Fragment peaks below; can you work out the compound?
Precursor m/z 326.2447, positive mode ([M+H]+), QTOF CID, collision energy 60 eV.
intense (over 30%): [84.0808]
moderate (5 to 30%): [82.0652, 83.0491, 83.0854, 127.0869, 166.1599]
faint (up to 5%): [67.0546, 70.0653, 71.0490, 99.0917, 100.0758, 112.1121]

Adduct [M+H]+ -> M = 326.2447 - 1.0073 = 325.2374 Da
Filtering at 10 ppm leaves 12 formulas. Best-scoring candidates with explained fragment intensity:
C10H31N9OS +0.6 ppm, 70%
C17H31N3O3 +2.7 ppm, 100%
C15H28FN7 -4.9 ppm, 100%
C11H32N7O2P +5.9 ppm, 70%
C22H31NO -9.7 ppm, 84%
C17H31N3O3 and C15H28FN7 tie on the fragments. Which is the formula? C17H31N3O3 (+2.7 ppm, RDBE 4).
Going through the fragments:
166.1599 C11H20N+, loss of C6H12N2O3
127.0869 C6H11N2O+, loss of C11H21NO2
84.0808 C5H10N+, loss of C12H22N2O3
83.0854 C6H11+, loss of C11H21N3O3
83.0491 C5H7O+, loss of C12H25N3O2
The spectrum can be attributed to 1-[(1-cyclohexylpyrrolidin-2-yl)methyl]-3-[(3-hydroxyoxolan-3-yl)methyl]urea, C17H31N3O3, O=C(NCC1CCCN1C1CCCCC1)NCC1(O)CCOC1.
